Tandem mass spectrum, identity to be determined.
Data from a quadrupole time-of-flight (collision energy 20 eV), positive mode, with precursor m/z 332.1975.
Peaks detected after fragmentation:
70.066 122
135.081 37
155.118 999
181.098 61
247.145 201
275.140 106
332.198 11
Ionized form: [M+H]+. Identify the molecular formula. C18H25N3O3. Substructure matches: amide; methoxy; urea; benzene ring; pyrrolidine. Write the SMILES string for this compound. COc1cc(C)cc(CNC(=O)N2CCCC2C(=O)NC2CC2)c1. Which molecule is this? N2-cyclopropyl-N1-[(3-methoxy-5-methylphenyl)methyl]pyrrolidine-1,2-dicarboxamide.
